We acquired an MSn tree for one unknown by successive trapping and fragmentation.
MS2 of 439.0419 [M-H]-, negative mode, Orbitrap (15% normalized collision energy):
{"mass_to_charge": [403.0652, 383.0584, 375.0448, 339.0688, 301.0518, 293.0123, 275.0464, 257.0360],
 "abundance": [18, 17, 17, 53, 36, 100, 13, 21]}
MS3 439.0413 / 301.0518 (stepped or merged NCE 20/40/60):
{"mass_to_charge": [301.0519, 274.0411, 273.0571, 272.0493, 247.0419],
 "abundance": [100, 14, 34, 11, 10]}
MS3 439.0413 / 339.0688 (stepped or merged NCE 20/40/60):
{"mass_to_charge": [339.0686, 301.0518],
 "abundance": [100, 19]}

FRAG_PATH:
C18H11ClF3N4O4-, minus CH2ClFO2 gives C17H9F2N4O2-
Formula: C18H12ClF3N4O4
Class: Quinolines and derivatives / Quinoline carboxylic acids
Smiles: Nc1nc(-n2cc(C(=O)O)c(=O)c3cc(F)c(N4CC(O)C4)c(Cl)c32)c(F)cc1F
Name: Delafloxacin
